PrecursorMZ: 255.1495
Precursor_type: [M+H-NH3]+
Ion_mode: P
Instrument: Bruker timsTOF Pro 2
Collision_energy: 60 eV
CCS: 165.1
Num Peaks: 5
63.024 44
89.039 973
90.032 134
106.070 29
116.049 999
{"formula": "C16H21N3O", "smiles": "N#Cc1cccc(CNC2CCCCCC2C(N)=O)c1", "name": "2-{[(3-cyanophenyl)methyl]amino}cycloheptane-1-carboxamide"}
